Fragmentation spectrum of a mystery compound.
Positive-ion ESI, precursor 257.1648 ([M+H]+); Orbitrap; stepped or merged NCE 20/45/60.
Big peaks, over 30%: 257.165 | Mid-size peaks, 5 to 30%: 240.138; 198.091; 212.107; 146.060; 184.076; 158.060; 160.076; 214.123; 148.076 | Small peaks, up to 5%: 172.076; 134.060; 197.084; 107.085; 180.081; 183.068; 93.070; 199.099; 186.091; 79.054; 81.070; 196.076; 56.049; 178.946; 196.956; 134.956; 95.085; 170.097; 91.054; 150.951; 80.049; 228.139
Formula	C16H20N2O
Smiles	CC1=CC2Cc3[nH]c(=O)ccc3C3(C1)NCCCC23
Name	huperzine b
